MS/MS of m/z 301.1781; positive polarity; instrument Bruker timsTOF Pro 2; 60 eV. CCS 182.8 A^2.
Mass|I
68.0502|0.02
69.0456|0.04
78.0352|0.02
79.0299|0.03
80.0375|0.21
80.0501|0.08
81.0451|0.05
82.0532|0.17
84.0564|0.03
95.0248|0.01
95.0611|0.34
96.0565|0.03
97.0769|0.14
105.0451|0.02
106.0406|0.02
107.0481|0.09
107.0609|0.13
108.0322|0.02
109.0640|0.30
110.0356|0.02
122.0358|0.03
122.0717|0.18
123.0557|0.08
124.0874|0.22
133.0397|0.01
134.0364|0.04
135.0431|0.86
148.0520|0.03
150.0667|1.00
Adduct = [M+H]+
Formula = C15H20N6O
Smiles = CCc1ncc(NC(=O)Nc2cnn(C3CCCC3)c2)cn1
